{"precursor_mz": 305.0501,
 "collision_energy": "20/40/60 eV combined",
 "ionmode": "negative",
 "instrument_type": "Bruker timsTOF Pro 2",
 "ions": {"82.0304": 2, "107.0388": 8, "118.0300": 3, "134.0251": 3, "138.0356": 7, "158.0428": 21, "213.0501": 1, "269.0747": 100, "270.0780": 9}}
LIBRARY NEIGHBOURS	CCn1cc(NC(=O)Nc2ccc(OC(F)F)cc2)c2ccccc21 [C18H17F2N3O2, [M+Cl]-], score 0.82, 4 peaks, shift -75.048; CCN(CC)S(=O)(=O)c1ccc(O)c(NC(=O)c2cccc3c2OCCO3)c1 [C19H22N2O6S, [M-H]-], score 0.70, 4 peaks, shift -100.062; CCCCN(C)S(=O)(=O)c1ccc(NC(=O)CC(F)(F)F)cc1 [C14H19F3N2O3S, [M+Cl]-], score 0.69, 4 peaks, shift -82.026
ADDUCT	[M+Cl]-
FORMULA	C12H12F2N2O3
SMILES	O=C1CCC(C(=O)Nc2ccc(OC(F)F)cc2)N1
